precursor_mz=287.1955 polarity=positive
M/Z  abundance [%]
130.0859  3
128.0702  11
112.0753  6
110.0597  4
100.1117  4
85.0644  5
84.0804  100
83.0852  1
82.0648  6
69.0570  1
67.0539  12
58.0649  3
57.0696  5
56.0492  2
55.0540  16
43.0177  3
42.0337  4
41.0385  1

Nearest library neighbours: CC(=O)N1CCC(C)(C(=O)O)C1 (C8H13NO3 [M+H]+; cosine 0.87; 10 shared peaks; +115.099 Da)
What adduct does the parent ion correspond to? [M+H]+
Formula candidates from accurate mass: C15H27FN2S (+1.1 ppm), C14H26N2O4 (-3.6 ppm), C12H25F3N2O2 (+4.9 ppm)
Q: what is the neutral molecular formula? C14H26N2O4
Marker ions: 57.0696 = butyl cation
Structural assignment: CCC(CC)(CNC(=O)N1CCC(C)(C(=O)O)C1)OC
Name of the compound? 1-[(2-ethyl-2-methoxybutyl)carbamoyl]-3-methylpyrrolidine-3-carboxylic acid
Which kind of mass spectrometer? Orbitrap ID-X
CE: NCE 60
